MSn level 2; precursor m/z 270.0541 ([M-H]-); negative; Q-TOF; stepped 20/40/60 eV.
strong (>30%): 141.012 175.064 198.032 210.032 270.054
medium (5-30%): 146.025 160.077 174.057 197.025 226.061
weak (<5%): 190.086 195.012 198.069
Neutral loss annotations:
C2H4O2 (acetic acid) to 210.032
Q: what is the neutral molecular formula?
C12H14ClNO4
Suggested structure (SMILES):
CCN(CC(=O)O)C(=O)c1ccc(Cl)c(OC)c1
